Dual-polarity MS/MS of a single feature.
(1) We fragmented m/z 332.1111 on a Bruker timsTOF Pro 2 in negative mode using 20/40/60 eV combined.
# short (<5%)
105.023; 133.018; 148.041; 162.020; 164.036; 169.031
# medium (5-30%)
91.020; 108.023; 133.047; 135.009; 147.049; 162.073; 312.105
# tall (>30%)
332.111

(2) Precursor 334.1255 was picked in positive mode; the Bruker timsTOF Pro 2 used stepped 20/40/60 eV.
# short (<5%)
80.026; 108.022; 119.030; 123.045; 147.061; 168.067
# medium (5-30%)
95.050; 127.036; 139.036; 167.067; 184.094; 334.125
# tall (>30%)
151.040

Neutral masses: 333.1184 from 332.1111 as [M-H]-; 333.1182 from 334.1255 as [M+H]+.
Formula	C18H17F2NO3
Fragments	from the [M+H]+ precursor, 184.094 C10H12F2N+; 167.067 C10H9F2+; 151.040 C8H7O3+; 139.036 C8H5F2+; 127.036 C7H5F2+
Smiles	COc1ccc(C(=O)NCC2(c3ccc(F)cc3F)CC2)c(O)c1
